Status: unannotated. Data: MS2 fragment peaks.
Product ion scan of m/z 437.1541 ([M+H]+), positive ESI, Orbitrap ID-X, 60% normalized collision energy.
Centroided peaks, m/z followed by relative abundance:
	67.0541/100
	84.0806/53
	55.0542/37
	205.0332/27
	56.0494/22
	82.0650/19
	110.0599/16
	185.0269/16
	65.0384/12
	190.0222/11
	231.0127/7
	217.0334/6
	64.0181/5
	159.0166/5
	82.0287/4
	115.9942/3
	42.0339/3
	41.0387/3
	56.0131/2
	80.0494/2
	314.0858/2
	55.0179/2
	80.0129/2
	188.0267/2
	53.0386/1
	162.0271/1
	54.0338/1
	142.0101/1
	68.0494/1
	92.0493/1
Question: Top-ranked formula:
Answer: C19H19F3N6O3
Question: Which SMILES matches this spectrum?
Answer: COc1ccccc1NC(=O)N1CCC(COc2ccc3nnc(C(F)(F)F)n3n2)C1
